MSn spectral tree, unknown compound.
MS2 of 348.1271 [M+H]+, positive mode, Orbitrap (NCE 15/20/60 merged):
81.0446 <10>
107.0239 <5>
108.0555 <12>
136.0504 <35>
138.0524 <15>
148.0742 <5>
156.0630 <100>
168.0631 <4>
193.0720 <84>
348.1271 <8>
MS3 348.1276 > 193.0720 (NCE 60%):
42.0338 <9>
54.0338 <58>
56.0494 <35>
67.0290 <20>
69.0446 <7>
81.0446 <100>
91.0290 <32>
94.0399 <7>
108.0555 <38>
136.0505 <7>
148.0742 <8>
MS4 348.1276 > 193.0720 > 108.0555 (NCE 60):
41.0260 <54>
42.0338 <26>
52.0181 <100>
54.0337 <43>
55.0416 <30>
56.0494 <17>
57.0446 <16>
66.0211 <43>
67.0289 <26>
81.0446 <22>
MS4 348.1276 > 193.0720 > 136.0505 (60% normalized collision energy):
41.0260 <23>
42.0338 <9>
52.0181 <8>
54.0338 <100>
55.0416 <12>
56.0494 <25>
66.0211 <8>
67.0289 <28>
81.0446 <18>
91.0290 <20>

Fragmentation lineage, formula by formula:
C13H17F3N5O3+ -(C5H8F3NO)-> C8H9N4O2+ -(C2H3NO)-> C6H6N3O+
FORMULA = C13H16F3N5O3
SMILES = Cn1c(=O)c2[nH]c(CN3CCC(O)(C(F)(F)F)C3)nc2n(C)c1=O
